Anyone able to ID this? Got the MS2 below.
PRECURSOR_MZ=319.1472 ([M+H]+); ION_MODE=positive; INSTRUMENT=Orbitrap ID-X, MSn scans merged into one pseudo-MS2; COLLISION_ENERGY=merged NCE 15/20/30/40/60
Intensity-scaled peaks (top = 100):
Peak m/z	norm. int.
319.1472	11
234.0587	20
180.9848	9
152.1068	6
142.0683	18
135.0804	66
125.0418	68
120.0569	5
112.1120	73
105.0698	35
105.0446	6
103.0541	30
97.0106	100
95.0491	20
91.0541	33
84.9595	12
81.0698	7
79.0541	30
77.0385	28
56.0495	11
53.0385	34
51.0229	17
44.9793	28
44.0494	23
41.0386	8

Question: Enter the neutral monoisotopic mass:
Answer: 318.1402
Question: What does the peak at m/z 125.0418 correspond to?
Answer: C7H9S+
Question: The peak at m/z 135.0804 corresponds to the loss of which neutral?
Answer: C8H12N2OS
Question: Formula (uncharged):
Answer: C17H22N2O2S
Question: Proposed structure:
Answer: COc1ccc(CCNC(=O)NC(C)Cc2cccs2)cc1
